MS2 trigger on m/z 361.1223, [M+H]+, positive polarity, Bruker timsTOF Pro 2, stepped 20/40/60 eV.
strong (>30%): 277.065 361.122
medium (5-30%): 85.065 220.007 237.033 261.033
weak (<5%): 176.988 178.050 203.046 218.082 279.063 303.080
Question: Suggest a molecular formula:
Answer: C18H20N2O4S
Question: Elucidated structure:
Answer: C(C1CCCO1)n1c(SCC=C)nc2cc(C(=O)OC)ccc2c1=O
